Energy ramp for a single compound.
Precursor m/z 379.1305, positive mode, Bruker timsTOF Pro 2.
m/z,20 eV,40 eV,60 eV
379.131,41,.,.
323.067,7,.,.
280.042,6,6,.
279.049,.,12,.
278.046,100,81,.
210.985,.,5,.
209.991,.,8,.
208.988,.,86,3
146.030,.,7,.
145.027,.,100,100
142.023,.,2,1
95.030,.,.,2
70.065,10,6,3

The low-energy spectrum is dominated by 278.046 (C11H11F3NO2S+), the high-energy spectrum by 145.027 (C7H4F3+).
Adduct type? [M+H]+
Predicted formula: C16H21F3N2O3S
What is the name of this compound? (2S)-N-(butan-2-yl)-1-[2-(trifluoromethyl)benzenesulfonyl]pyrrolidine-2-carboxamide
Any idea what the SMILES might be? CCC(C)NC(=O)C1CCCN1S(=O)(=O)c1ccccc1C(F)(F)F
